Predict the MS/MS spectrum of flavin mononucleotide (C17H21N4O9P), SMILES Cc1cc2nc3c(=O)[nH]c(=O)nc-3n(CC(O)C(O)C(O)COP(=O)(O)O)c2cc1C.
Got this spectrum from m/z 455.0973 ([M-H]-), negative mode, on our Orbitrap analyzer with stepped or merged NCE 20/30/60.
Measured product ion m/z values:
strong (>30%): 78.9586 96.9692
medium (5-30%): 138.9797 199.0006 212.0823 213.0162 241.0722 255.0881 455.0962
weak (<5%): 41.9982 198.0667
